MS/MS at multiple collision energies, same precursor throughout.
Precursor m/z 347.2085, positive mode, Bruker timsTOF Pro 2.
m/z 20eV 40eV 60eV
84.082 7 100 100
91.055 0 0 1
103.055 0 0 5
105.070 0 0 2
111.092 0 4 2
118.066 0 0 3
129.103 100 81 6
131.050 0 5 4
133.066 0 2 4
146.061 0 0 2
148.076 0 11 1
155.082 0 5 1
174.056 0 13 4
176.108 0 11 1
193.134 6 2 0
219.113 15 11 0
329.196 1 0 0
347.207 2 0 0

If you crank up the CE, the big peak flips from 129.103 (C6H13N2O+) to 84.082 (C5H10N+).
adduct: [M+H]+
fragments: 219.113 C12H15N2O2+; 176.108 C11H14NO+; 174.056 C10H8NO2+; 148.076 C9H10NO+; 129.103 C6H13N2O+; 84.082 C5H10N+
formula: C18H26N4O3
smiles: CN(C)C(=O)c1cccc(CCNC(=O)NC2CCCCNC2=O)c1
